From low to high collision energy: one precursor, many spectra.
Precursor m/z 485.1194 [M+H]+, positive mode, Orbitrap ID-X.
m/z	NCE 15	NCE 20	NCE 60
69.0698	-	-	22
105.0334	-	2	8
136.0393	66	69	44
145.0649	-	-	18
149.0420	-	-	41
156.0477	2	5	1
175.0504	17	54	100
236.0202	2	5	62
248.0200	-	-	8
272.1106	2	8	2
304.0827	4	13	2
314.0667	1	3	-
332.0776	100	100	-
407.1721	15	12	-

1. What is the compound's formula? C24H24N2O5S2
2. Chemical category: Benzoic acids and derivatives
3. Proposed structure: Cc1ccc(C=C2SC(=S)N(CCCCCC(=O)Nc3ccc(C(=O)O)c(O)c3)C2=O)cc1
